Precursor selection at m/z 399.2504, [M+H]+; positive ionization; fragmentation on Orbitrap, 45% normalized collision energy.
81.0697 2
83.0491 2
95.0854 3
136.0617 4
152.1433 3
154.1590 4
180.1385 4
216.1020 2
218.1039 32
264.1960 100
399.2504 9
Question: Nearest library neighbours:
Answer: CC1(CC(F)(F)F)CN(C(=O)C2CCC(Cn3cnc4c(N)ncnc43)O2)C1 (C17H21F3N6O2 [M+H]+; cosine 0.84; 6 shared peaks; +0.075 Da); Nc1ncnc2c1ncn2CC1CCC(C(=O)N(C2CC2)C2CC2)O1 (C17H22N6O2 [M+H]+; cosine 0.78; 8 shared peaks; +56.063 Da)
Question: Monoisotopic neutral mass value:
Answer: 398.2430
Question: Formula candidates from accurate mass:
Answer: C21H30N6O2 (+0.2 ppm), C23H33F3O2 (-0.4 ppm), C18H34ClF3N4 (+1.8 ppm), C26H32F2O (+2.5 ppm); 26 CHNOPSFCl formulas within 5 ppm
Question: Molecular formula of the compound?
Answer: C21H30N6O2
Question: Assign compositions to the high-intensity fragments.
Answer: 264.1960 C16H26NO2+, 218.1039 C10H12N5O+, 154.1590 C10H20N+
Question: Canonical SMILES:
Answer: Nc1ncnc2c1ncn2CC1CCC(C(=O)N2CCCC3(CCCCC3)C2)O1
Question: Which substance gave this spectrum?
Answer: rac-9-{[(2R,5S)-5-{2-azaspiro[5.5]undecane-2-carbonyl}oxolan-2-yl]methyl}-9H-purin-6-amine
